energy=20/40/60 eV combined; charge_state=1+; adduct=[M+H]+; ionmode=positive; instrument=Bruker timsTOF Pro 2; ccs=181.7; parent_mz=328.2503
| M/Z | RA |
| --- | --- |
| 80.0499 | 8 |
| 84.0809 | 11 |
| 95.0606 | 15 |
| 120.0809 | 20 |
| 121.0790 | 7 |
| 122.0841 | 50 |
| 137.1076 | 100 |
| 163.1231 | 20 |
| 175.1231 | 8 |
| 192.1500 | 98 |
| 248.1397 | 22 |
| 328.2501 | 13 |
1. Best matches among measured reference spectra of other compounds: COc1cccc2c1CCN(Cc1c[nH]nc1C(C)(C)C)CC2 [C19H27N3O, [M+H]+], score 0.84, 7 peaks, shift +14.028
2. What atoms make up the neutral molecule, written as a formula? C19H29N5
3. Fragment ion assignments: 192.1500 C11H18N3+; 163.1231 C10H15N2+; 137.1076 C8H13N2+; 122.0841 C7H10N2+; 120.0809 C8H10N+; 95.0606 C5H7N2+; 84.0809 C5H10N+; 80.0499 C5H6N+
4. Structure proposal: CN1CCC(CNCc2c[nH]nc2C(C)(C)C)C1c1cccnc1
